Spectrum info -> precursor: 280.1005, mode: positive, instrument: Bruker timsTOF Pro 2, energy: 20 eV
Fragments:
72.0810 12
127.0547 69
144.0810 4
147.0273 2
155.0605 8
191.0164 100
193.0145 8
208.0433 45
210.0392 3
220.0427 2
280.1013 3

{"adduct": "[M+H]+", "formula": "C14H17NO3S", "smiles": "O=S(=O)(NC(CC)CO)c1ccc2ccccc2c1"}
